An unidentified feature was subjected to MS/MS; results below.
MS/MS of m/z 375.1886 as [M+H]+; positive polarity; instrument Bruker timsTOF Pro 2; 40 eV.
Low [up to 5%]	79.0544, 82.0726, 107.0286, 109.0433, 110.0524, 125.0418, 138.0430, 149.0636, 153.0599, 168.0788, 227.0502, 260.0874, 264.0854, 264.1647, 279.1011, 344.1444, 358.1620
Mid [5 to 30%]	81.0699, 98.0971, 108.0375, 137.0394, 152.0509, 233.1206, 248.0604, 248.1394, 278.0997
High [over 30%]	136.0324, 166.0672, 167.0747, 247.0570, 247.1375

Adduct [M+H]+ -> M = 375.1886 - 1.0073 = 374.1813 Da
formula_candidates=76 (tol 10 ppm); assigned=C21H24F2N2O2; error=+2.0 ppm; rdbe=10
Main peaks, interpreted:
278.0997 C15H14F2NO2+, loss of C6H11N
247.0570 C14H9F2O2+, loss of C7H16N2
136.0324 C8H5FO+, loss of C13H20FN2O
108.0375 C7H5F+, loss of C14H20FN2O2
81.0699 C6H9+, loss of C15H16F2N2O2
Substructure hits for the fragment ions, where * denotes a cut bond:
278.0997 *N(C)C(=O)c1ccc(F)c(COc2ccc(F)cc2)c1
247.0570 *C(=O)c1ccc(F)c(COc2ccc(F)cc2)c1
136.0324 *Cc1cc(C(*)=O)ccc1F
108.0375 *Cc1cc(*)ccc1F
The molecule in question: N-(4-aminocyclohexyl)-4-fluoro-3-[(4-fluorophenoxy)methyl]-N-methylbenzamide (C21H24F2N2O2), SMILES CN(C(=O)c1ccc(F)c(COc2ccc(F)cc2)c1)C1CCC(N)CC1.
